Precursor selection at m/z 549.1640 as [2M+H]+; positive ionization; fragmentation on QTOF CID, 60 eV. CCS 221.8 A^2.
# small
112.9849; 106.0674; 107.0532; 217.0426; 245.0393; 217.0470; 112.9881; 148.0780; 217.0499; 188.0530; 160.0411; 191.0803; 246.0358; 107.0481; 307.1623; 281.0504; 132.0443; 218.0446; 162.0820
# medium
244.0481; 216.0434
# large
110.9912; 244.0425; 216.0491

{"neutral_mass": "274.0776", "fragments": "244.0425 C13H10NO2S+, 216.0491 C12H10NOS+, 110.9912 C5H3OS+", "formula": "C14H14N2O2S", "rdbe": "9", "groups": "amide; benzene ring; thiophene", "smiles": "C(=O)(Cc1ccc(NC(=O)c2cccs2)cc1)NC", "name": "N-{4-[(methylcarbamoyl)methyl]phenyl}thiophene-2-carboxamide"}
